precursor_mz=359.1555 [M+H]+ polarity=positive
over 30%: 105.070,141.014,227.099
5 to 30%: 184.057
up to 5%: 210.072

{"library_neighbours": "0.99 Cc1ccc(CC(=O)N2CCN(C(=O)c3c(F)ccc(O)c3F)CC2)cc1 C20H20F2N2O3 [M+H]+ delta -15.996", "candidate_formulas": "C14H30O6S2 (-0.4 ppm), C25H23Cl (-1.7 ppm), C12H28Cl2N6S (+2.5 ppm), C20H20F2N2O2 (-3.0 ppm), C22H24ClFO (-4.9 ppm); 41 CHNOPSFCl formulas within 5 ppm", "formula": "C20H20F2N2O2", "fragments": "227.099 C11H13F2N2O+, 184.057 C9H8F2NO+, 141.014 C7H3F2O+, 105.070 C8H9+", "smiles": "Cc1ccc(CC(=O)N2CCN(C(=O)c3ccc(F)cc3F)CC2)cc1", "instrument": "Orbitrap ID-X", "collision_energy": "NCE 30"}
